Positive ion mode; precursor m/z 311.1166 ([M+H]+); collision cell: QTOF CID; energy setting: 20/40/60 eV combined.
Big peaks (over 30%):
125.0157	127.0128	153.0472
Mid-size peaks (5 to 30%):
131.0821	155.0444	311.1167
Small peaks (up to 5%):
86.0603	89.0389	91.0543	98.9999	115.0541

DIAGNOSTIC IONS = 125.0157 = chlorobenzyl
FORMULA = C15H19ClN2O3
GROUPS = amide; benzene ring; morpholine; aryl chloride
SMILES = CC(C)(C(=O)N1CCOC(C(N)=O)C1)c1ccccc1Cl
NAME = 4-[2-(2-chlorophenyl)-2-methylpropanoyl]morpholine-2-carboxamide
